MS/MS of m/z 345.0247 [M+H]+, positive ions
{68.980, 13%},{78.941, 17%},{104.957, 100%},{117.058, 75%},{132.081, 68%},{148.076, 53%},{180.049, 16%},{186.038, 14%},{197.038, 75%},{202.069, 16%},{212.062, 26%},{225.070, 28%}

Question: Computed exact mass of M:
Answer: 344.0168
Question: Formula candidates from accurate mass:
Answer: C20H9ClN2S (-0.2 ppm), C12H13ClN4O2S2 (+1.7 ppm), C7H8ClF3N8OS (-2.4 ppm), C11H14F2O6S2 (-7.5 ppm), C12H4N6O7 (+9.5 ppm); 138 CHNOPSFCl formulas within 10 ppm
Question: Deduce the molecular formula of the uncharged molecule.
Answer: C12H13ClN4O2S2
Question: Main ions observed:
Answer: 225.070 C10H13N2O2S+; 197.038 C8H9N2O2S+; 132.081 C9H10N+
Question: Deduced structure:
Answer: s1nnc(CN2c3ccc(S(N)(=O)=O)cc3CC2C)c1Cl
Question: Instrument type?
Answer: Bruker timsTOF Pro 2
Question: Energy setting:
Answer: 40 eV
Question: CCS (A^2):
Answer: 178.6
